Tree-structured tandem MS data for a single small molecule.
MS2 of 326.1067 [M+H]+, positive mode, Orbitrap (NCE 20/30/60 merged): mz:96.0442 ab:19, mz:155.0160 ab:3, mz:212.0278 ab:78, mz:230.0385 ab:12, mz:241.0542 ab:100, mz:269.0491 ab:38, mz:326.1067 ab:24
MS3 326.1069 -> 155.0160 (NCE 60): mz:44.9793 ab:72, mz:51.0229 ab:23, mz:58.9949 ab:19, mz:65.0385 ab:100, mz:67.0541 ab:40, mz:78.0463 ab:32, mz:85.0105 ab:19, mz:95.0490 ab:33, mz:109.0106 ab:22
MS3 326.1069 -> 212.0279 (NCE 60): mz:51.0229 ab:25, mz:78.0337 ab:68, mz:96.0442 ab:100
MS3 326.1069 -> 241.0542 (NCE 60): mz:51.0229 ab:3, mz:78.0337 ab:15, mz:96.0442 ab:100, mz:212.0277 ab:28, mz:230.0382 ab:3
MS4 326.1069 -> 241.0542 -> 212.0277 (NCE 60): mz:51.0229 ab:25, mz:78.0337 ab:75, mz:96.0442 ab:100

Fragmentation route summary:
C16H16N5OS+ -(C5H10N2O)-> C11H6N3S+
C16H16N5OS+ -(C4H7NO)-> C12H9N4S+ -(CH3N)-> C11H6N3S+
Question: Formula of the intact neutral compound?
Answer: C16H15N5OS
Question: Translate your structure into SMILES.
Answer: O=C(CNc1nc(-c2ccccn2)nc2sccc12)NC1CC1
